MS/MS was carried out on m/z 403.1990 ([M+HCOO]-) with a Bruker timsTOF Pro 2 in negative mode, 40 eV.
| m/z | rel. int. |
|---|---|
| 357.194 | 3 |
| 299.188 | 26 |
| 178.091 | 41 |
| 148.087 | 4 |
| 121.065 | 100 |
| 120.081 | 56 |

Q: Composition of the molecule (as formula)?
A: C19H26N4O3
Q: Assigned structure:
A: C1(CNC(=O)COc2c(C)cccc2C)CC(c2nncn2C)CC1O
